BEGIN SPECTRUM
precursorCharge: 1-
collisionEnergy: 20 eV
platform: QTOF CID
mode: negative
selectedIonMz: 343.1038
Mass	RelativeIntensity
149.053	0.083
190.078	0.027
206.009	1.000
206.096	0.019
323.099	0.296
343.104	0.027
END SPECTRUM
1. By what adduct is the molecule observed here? [M-H]-
2. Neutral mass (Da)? 344.1119
3. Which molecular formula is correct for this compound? C14H18F2N4O2S
4. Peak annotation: 323.099 C14H16FN4O2S-; 206.009 C7H6F2NO2S-
5. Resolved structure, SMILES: c1(C)nnc(C(NS(=O)(=O)c2cc(F)c(C)cc2F)C(C)C)[nH]1
6. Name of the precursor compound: 2,5-difluoro-4-methyl-N-[2-methyl-1-(5-methyl-4H-1,2,4-triazol-3-yl)propyl]benzene-1-sulfonamide
